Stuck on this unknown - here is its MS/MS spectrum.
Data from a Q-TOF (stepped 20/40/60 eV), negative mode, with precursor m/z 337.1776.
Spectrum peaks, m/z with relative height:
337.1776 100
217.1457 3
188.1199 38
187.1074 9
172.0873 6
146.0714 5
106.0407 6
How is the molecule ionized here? [M-H]-. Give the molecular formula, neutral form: C18H22N6O. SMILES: Cc1ncncc1C(=O)N1CC(c2nc(C3CC3)n[nH]2)C(C2CC2)C1.
